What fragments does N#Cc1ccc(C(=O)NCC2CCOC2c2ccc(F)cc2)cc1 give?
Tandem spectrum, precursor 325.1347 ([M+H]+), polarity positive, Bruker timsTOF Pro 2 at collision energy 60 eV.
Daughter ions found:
Strong, > 30 %	146.054 [C10H7F+]	130.029	102.035
Medium, 5–30 %	145.046 [C10H6F+]	133.046 [C9H6F+]	130.041 [C9H6O+]	109.046 [C7H6F+]
